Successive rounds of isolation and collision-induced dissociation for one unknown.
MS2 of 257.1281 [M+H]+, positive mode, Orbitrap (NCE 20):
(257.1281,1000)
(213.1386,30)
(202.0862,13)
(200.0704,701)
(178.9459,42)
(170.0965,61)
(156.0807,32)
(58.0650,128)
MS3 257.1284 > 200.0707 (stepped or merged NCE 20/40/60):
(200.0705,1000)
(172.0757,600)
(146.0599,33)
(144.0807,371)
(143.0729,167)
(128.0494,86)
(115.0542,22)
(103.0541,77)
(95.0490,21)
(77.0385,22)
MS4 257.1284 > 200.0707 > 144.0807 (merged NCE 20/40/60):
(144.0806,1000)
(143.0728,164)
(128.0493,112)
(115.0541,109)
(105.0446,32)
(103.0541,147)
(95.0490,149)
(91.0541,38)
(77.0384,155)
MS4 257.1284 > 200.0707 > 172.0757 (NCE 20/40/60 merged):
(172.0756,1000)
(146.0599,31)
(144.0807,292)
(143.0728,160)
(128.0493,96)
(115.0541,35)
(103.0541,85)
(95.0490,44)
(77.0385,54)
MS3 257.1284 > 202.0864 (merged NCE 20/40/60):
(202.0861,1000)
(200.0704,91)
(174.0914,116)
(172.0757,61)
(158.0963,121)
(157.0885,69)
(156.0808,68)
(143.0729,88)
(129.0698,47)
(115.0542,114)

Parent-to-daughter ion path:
C15H17N2O2+ -(C3H7N)-> C12H10NO2+ -(C2O2)-> C10H10N+
C15H17N2O2+ -(C3H7N)-> C12H10NO2+ -(CO)-> C11H10NO+
C15H17N2O2+ -(C3H5N)-> C12H12NO2+
Formula: C15H16N2O2
Smiles: CCN1CCc2nc3ccccc3c(C(=O)O)c2C1
